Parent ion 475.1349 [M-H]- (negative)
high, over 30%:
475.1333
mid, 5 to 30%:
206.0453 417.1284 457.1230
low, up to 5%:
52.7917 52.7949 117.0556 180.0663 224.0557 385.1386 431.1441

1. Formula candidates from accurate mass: C16H33N2O8PS2 (+1.2 ppm), C22H24N2O10 (-1.9 ppm), C16H23ClF2N10OS (-2.5 ppm), C12H24F3N10O3PS (-4.5 ppm); 194 CHNOPSFCl formulas within 5 ppm
2. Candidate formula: C22H24N2O10
3. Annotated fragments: 457.1230 C22H21N2O9-, 417.1284 C20H21N2O8-, 206.0453 C10H8NO4-
4. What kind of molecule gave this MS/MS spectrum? Carboxylic acids and derivatives / Tetracarboxylic acids and derivatives
5. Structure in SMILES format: O=C(O)CN(CC(=O)O)c1ccccc1OCCOc1ccccc1N(CC(=O)O)CC(=O)O
6. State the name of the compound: BAPTA
7. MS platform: Orbitrap ID-X
8. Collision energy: NCE 20%
